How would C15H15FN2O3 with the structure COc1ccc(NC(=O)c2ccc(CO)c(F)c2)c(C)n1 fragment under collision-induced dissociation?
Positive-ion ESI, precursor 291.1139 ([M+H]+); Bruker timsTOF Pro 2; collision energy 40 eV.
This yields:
strong (>30%): 153.0350 [C8H6FO2+]
medium (5-30%): 241.0777 [C14H10FN2O+] 137.0712 [C7H9N2O+] 123.0560 122.0576 107.0297 [C7H4F+]
weak (<5%): 291.1141 [C15H16FN2O3+] 259.0881 [C14H12FN2O2+] 229.0774 [C13H10FN2O+] 199.0667 [C12H8FN2+] 138.0787 [C7H10N2O+] 123.0248 [C7H4FO+] 108.0382 [C7H5F+] 97.0459 [C6H6F+] 77.0391 [C6H5+]
Collision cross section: 171.2
